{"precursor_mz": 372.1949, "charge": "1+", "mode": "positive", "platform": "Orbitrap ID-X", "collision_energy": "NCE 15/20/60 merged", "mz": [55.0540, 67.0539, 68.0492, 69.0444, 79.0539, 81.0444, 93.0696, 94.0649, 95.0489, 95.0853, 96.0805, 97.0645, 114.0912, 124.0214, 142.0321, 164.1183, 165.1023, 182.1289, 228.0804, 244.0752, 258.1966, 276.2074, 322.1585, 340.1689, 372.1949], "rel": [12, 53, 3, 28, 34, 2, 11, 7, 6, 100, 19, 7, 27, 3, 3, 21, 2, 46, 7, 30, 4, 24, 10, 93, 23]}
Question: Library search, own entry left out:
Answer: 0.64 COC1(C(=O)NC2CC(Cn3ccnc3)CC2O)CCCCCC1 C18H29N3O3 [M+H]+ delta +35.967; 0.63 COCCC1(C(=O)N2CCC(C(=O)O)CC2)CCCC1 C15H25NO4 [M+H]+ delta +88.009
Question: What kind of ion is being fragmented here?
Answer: [M+H]+
Question: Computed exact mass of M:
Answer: 371.1879
Question: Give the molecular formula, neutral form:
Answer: C17H29N3O4S
Question: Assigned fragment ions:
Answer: 340.1689 C16H26N3O3S+, 182.1289 C9H16N3O+, 95.0853 C7H11+, 79.0539 C6H7+, 67.0539 C5H7+
Question: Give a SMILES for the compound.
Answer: C1(NS(=O)(=O)CC2(OC)CCCCC2)CC(Cn2cccn2)CC1O
Question: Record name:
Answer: rac-N-[(1R,2R)-2-hydroxy-4-[(1H-pyrazol-1-yl)methyl]cyclopentyl]-1-(1-methoxycyclohexyl)methanesulfonamide
